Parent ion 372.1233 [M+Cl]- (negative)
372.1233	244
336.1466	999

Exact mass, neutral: 337.1539. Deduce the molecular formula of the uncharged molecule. C18H19N5O2. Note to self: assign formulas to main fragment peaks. 336.1466 C18H18N5O2-. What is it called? 4-CYANO-N-[1-(3-ETHOXYPYRAZIN-2-YL)PYRROLIDIN-3-YL]BENZAMIDE. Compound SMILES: CCOc1nccnc1N1CCC(NC(=O)c2ccc(C#N)cc2)C1. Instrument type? Orbitrap ID-X. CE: NCE 15.
